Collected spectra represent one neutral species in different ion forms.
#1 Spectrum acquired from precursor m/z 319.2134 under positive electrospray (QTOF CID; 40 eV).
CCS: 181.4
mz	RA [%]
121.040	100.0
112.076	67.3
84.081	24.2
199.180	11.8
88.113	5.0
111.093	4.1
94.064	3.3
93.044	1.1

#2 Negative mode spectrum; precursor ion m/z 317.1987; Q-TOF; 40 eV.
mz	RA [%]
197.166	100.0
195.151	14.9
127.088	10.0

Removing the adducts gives 318.2061 from 319.2134 as [M+H]+, 318.2060 from 317.1987 as [M-H]-.
State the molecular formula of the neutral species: C17H26N4O2
Q: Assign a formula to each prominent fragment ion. from the [M+H]+ precursor, 199.180 C11H23N2O+; 121.040 C6H5N2O+; 112.076 C6H10NO+; 88.113 C5H14N+; 84.081 C5H10N+
Compound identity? N4-(3-methylbutan-2-yl)-N1-(pyridin-4-yl)piperidine-1,4-dicarboxamide
What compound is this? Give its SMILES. CC(C)C(C)NC(=O)C1CCN(C(=O)Nc2ccncc2)CC1
